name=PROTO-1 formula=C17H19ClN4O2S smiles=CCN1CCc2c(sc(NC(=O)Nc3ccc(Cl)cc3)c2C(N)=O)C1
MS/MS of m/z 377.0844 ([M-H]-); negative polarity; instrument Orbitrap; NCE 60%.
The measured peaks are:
strong (>30%): 41.998 [CNO-] 124.039 133.040 [C7H5N2O-] 150.001 [C7H4NOS-] 181.080 [C9H13N2S-]
medium (5-30%): 108.044 112.022 [C5H6NS-] 125.030 [C6H7NS-] 152.041 [C7H8N2S-] 154.069 161.059 163.087 190.098 193.008 [C8H5N2O2S-] 227.057
